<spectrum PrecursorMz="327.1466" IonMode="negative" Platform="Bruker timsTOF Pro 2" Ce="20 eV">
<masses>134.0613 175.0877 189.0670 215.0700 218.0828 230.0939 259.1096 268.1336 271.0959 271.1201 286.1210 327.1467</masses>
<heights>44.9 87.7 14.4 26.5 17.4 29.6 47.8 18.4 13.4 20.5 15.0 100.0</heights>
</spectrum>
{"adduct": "[M-H]-", "neutral_mass": "328.1535", "fragments": "271.1201 C14H15N4O2-; 189.0670 C10H9N2O2-; 175.0877 C10H11N2O-", "formula": "C17H20N4O3", "groups": "amide; pyridine", "smiles": "CCc1onc(C)c1NC(=O)c1cc(C(C)C)nc2onc(C)c12", "name": "N-(5-ethyl-3-methyl-1,2-oxazol-4-yl)-3-methyl-6-(propan-2-yl)-[1,2]oxazolo[5,4-b]pyridine-4-carboxamide"}
